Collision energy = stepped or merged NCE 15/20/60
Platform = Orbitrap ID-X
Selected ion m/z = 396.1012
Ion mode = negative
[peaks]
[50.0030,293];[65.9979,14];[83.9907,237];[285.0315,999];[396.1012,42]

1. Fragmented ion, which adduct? [M-H]-
2. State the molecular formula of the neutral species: C18H18F3N3O2S
3. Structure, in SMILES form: O=C(NCc1cccc(C(F)(F)F)c1)c1csc(C(=O)NC2CCCC2)n1
4. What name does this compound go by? N2-CYCLOPENTYL-N4-{[3-(TRIFLUOROMETHYL)PHENYL]METHYL}-1,3-THIAZOLE-2,4-DICARBOXAMIDE
